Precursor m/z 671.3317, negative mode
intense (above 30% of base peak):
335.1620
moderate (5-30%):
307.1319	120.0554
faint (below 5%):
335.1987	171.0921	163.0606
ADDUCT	[2M-H]-
FORMULA	C18H20N6O
PRECURSOR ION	C36H39N12O2-
GROUPS	amide, pyridine, imidazole
NAME	3-cyclopropyl-5-methyl-N-[1-(4H-1,2,4-triazol-3-yl)cyclobutyl]imidazo[1,5-a]pyridine-6-carboxamide
SMILES	Cc1c(C(=O)NC2(c3nnc[nH]3)CCC2)ccc2cnc(C3CC3)n12
INSTRUMENT	Bruker timsTOF Pro 2
COLLISION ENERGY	40 eV
CCS	249.9
